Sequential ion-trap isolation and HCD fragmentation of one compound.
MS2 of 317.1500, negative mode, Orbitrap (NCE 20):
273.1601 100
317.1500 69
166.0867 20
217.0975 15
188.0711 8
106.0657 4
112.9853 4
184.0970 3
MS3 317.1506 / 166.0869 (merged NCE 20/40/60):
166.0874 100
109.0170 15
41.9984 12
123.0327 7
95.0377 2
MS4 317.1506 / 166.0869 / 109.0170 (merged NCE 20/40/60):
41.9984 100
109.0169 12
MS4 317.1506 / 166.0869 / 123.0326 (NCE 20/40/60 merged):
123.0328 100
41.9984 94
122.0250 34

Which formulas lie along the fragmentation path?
C17H21N2O4-, minus C8H9NO2 gives C9H12NO2-, minus C4H9 gives C5H3NO2-
C17H21N2O4-, minus C8H9NO2 gives C9H12NO2-, minus C3H7 gives C6H5NO2-
- What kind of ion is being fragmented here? [M-H]-
- Give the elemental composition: C17H22N2O4
- SMILES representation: Cc1ccc(NC(=O)C2CC(=O)N(CC(C)C)C2)cc1C(=O)O
